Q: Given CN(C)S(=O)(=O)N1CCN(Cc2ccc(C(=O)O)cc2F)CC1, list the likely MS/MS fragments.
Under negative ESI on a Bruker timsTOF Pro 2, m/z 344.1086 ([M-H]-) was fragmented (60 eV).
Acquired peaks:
ABUNDANT (> 30 %): 154.0099, 108.0373, 91.9809, 64.9703, 63.9622 | LESS ABUNDANT (5–30 %): 280.1122, 116.0538, 116.0502, 108.0115, 102.0340, 93.0350, 77.0400
